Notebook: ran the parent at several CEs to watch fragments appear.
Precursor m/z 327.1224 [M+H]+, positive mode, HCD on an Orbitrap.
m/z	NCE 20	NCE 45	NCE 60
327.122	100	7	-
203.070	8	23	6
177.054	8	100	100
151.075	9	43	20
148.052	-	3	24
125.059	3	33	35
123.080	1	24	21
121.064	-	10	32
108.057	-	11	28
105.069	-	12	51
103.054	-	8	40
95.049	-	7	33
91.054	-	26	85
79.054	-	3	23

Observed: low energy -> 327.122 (C19H19O5+) base peak; high energy -> 177.054 (C10H9O3+) base peak.
{"fragments": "203.070 C12H11O3+, 177.054 C10H9O3+, 151.075 C9H11O2+, 148.052 C9H8O2+, 125.059 C7H9O2+, 123.080 C8H11O+, 121.064 C8H9O+, 108.057 C7H8O+", "formula": "C19H18O5", "smiles": "COc1cccc(OCCOc2ccc3c(C)cc(=O)oc3c2)c1"}
